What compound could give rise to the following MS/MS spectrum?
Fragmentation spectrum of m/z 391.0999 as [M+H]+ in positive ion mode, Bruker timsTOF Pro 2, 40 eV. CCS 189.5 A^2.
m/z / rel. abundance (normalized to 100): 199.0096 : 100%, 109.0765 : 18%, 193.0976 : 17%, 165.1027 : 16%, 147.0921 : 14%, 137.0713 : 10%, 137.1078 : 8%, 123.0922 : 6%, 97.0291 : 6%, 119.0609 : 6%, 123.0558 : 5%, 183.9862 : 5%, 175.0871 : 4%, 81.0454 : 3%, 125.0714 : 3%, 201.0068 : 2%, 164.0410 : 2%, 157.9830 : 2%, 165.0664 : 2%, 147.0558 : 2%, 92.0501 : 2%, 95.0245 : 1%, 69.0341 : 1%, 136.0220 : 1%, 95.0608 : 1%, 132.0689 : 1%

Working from [M+H]+: M = 391.0999 - 1.0073 = 390.0926 Da.
Of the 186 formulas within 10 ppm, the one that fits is C18H19ClN4O2S (+2.3 ppm, RDBE 11).
Explaining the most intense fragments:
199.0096 C8H8ClN2S+, loss of C10H12N2O2
193.0976 C10H13N2O2+, loss of C8H7ClN2S
165.1027 C9H13N2O+, loss of C9H7ClN2OS
147.0921 C9H11N2+, loss of C9H9ClN2O2S
109.0765 C6H9N2+, loss of C12H11ClN2O2S
What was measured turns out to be CCn1cc(C2OCCC2C(=O)N(C)c2nc3c(Cl)cccc3s2)cn1, i.e. C18H19ClN4O2S.
